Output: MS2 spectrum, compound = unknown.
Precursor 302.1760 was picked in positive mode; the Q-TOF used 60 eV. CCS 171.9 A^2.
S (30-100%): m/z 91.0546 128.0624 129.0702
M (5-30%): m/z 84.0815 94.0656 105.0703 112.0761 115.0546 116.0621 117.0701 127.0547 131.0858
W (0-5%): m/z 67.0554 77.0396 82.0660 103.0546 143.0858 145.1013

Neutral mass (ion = [M+H]+): 302.1760 - 1.0073 = 301.1687 Da.
Formula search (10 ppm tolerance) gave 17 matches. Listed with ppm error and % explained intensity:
C18H23NO3 +3.1 ppm, 93%
C16H20FN5 -5.1 ppm, 90%
C11H20FN7O2 +8.2 ppm, 53%
The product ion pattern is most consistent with C18H23NO3 (mass error +3.1 ppm, RDBE 8).
Taking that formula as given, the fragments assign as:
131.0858 C10H11+, loss of C8H13NO3
129.0702 C10H9+, loss of C8H15NO3
128.0624 C10H8+, loss of C8H16NO3
127.0547 C10H7+, loss of C8H17NO3
117.0701 C9H9+, loss of C9H15NO3
116.0621 C9H8+, loss of C9H16NO3
115.0546 C9H7+, loss of C9H17NO3
91.0546 C7H7+, loss of C11H17NO3; benzyl/tropylium
84.0815 C5H10N+, loss of C13H14O3; tetrahydropyridinium (piperidine type)
Fragments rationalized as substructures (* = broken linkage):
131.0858 *C1CCc2ccccc2C1
129.0702 *C1CCc2ccccc2C1
117.0701 *CCc1ccccc1C*
116.0621 *CCc1ccccc1C*
Structure: C1(C(=O)O)CCN(C(=O)CC2CCc3ccccc3C2)CC1 (C18H23NO3).
